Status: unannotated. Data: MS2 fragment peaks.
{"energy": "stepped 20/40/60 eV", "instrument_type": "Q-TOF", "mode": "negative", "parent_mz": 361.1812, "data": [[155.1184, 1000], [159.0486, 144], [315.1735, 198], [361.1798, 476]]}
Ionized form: [M+HCOO]-
What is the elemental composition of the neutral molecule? C15H28N2O3S
Proposed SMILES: CC1CCC(NC(=O)NC2CCCCC2S(C)(=O)=O)CC1
